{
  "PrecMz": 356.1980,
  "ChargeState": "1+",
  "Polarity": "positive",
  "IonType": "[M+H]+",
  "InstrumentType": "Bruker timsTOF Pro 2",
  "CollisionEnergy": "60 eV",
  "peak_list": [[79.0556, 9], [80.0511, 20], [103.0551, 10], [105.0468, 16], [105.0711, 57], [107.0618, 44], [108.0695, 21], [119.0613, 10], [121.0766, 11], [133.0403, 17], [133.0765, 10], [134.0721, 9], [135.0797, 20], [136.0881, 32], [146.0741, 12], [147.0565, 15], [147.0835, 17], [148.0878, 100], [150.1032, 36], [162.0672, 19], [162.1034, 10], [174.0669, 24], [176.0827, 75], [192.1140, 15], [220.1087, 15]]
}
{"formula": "C20H25N3O3", "smiles": "c1cc(N2CCOCC2)nc(C)c1NC(=O)Cc1cccc(COC)c1"}
